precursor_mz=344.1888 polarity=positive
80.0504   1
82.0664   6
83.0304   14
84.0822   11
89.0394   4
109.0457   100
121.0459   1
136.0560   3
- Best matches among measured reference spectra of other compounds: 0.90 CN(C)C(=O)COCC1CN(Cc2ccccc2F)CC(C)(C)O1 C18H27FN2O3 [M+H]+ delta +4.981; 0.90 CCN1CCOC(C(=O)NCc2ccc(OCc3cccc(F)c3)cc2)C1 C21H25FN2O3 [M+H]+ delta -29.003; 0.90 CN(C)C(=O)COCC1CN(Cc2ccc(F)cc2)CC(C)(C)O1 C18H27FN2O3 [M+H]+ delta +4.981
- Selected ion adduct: [M+H]+
- What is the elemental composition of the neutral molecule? C18H22FN5O
- Fragmentation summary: 109.0457 C7H6F+; 84.0822 C5H10N+; 82.0664 C5H8N+
- Unsaturation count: 10
- functional_groups: amide, secondary amine, benzene ring, piperidine, aryl fluoride
- SMILES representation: Fc1ccccc1CN(C(=O)c1cn(C2CCNCC2)nn1)C1CC1
- Instrument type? Bruker timsTOF Pro 2
- Which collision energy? 60 eV
- Collision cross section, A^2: 184.3
